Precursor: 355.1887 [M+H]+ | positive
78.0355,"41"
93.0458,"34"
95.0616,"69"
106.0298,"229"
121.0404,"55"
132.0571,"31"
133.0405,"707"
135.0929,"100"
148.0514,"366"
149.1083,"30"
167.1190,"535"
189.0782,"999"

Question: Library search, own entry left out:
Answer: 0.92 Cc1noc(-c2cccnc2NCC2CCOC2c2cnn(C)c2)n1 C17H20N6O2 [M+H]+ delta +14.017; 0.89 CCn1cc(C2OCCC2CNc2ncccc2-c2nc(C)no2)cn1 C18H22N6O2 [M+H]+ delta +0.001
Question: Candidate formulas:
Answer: C16H27N4O3P (-1.8 ppm), C20H25F3O2 (+2.1 ppm), C18H22N6O2 (+2.8 ppm), C18H24F6 (+9.0 ppm); 51 CHNOPSFCl formulas within 10 ppm
Question: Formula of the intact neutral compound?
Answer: C18H22N6O2
Question: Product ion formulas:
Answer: 189.0782 C9H9N4O+; 167.1190 C9H15N2O+; 148.0514 C7H6N3O+; 135.0929 C8H11N2+; 133.0405 C7H5N2O+; 121.0404 C6H5N2O+; 106.0298 C6H4NO+; 95.0616 C5H7N2+
Question: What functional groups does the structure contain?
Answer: pyridine; pyrazole
Question: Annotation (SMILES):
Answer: c1(C)noc(-c2cccnc2NCC2CCCOC2c2cnn(C)c2)n1
Question: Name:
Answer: 3-(3-methyl-1,2,4-oxadiazol-5-yl)-N-{[(2R,3S)-2-(1-methyl-1H-pyrazol-4-yl)oxan-3-yl]methyl}pyridin-2-amine
Question: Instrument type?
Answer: Bruker timsTOF Pro 2
Question: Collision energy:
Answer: 40 eV
Question: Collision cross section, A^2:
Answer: 185.1
